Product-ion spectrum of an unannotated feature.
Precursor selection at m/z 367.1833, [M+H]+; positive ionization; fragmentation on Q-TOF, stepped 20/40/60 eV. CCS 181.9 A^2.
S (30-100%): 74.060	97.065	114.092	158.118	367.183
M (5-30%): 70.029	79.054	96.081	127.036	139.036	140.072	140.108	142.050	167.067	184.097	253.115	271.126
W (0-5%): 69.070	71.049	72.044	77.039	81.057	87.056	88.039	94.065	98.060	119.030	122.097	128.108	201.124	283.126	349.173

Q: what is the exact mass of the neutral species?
366.1755
Major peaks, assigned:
158.118 C8H16NO2+, 140.108 C8H14NO+, 114.092 C6H12NO+, 97.065 C6H9O+, 74.060 C3H8NO+
Which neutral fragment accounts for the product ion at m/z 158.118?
C11H9F2NO
Which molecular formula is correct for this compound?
C19H24F2N2O3
Proposed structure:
CC1OCCC12CN(C(=O)NCC1(c3ccc(F)cc3F)CC1)CCO2
